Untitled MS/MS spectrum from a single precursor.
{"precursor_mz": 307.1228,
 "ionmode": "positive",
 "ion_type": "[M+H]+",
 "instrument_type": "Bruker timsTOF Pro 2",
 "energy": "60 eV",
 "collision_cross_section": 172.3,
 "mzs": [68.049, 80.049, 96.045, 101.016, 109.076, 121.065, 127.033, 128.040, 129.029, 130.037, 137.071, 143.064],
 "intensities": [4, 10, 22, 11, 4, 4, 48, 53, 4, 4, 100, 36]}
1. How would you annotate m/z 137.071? C7H9N2O+
2. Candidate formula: C14H18N4O2S
3. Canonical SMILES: Cc1nc(C)c(CC(=O)Nc2nc(C(C)C)cs2)c(=O)[nH]1
